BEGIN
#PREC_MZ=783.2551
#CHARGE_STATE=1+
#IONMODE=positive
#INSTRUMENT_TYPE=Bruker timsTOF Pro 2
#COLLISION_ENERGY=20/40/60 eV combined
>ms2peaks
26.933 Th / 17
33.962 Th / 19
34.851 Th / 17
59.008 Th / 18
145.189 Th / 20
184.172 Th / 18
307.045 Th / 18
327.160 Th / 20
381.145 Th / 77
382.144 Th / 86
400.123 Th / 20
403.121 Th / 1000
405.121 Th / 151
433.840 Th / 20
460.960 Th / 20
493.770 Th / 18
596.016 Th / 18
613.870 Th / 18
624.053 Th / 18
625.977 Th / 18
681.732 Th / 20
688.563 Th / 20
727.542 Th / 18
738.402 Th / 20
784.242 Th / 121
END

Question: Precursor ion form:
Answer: [2M+Na]+
Question: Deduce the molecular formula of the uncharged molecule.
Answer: C17H21FN4O3S
